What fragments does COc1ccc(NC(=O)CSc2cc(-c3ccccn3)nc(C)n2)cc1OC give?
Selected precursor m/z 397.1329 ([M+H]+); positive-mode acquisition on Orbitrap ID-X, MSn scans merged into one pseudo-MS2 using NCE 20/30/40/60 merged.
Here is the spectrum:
397.1328   8
244.0538   100
216.0589   50
188.0402   4
175.0324   61
170.0713   8
157.0757   4
147.0135   4
129.0446   29
117.0571   30
116.0494   5
105.0446   9
96.0442   8
78.0337   3
70.9949   6
